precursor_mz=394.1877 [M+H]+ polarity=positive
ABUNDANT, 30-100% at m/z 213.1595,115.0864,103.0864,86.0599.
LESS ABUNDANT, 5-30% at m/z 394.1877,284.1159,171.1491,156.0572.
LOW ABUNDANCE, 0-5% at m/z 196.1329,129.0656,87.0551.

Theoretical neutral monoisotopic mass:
393.1819
Possible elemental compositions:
C10H28FN7O6S (-0.4 ppm), C17H32Cl2F3NO (-2.2 ppm), C20H28ClN3O3 (-3.8 ppm); 41 CHNOPSFCl formulas within 5 ppm
MolecularFormula:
C20H28ClN3O3
Interpreted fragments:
213.1595 C11H21N2O2+; 171.1491 C9H19N2O+; 156.0572 C8H11ClN+; 115.0864 C5H11N2O+; 86.0599 C4H8NO+
Structural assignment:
CC(=O)N1CCN(C(=O)NCCc2ccc(Cl)cc2)CCC12CCOCC2
MS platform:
Orbitrap ID-X
Collision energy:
20% (normalized)
